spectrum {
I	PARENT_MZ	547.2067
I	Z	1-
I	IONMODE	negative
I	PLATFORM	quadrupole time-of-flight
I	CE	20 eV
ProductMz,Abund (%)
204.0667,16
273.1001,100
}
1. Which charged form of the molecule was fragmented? [2M-H]-
2. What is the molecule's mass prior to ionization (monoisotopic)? 274.1066
3. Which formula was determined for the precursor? C26H27N8O6-
4. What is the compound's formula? C13H14N4O3
5. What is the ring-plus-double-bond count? 9
6. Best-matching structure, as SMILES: O=C(CCn1cncn1)NCc1cccc(C(=O)O)c1
